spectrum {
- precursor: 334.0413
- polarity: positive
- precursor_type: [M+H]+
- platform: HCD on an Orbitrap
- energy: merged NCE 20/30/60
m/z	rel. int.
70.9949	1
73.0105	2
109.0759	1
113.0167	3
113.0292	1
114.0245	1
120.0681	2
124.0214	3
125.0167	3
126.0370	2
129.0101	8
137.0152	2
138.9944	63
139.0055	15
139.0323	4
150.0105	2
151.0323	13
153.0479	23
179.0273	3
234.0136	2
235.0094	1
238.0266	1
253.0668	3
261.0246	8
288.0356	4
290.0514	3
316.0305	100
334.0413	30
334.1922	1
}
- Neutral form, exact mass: 333.0339
- Elemental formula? C15H12ClN3O2S
- Determine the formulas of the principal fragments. 316.0305 C15H11ClN3OS+, 153.0479 C7H9N2S+, 138.9944 C7H4ClO+
- Groups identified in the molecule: amide, benzene ring, thiazole, pyrimidine, aryl chloride
- Propose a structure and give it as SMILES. Cc1nc2scc(C)n2c(=O)c1NC(=O)c1ccc(Cl)cc1
